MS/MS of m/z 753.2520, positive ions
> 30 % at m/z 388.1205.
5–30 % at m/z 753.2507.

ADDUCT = [2M+Na]+
FORMULA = C19H19N5OS
FRAGMENTS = 388.1205 C19H19N5NaOS+
INSTRUMENT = Bruker timsTOF Pro 2
COLLISION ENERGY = 20 eV
CCS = 274.2
